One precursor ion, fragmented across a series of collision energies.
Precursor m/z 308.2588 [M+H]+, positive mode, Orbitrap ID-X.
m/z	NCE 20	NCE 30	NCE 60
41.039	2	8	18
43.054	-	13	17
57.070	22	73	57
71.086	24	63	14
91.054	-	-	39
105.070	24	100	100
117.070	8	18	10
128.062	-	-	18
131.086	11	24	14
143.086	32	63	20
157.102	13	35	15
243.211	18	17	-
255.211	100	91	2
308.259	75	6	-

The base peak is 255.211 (C19H27+) when the collision energy is low and 105.070 (C8H9+) when it is high.
Formula: C19H33NO2
Smiles: CCCCCCCCc1ccc(CCC(N)(CO)CO)cc1
Name: Fingolimod
